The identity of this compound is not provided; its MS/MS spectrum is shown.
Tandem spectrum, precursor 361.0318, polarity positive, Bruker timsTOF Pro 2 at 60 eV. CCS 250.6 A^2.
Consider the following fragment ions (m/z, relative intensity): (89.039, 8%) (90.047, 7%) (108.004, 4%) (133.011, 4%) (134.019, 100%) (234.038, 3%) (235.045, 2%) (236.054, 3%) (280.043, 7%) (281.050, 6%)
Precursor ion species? [M+H]+
Interpreted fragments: 281.050 C16H11NO2S+, 280.043 C16H10NO2S+, 89.039 C7H5+
Seeing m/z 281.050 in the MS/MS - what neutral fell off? H2NO2S
State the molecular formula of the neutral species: C16H12N2O4S2
Putative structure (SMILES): NS(=O)(=O)c1ccc(-c2csc(-c3cccc(C(=O)O)c3)n2)cc1
Give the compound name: 3-[4-(4-sulfamoylphenyl)-1,3-thiazol-2-yl]benzoic acid
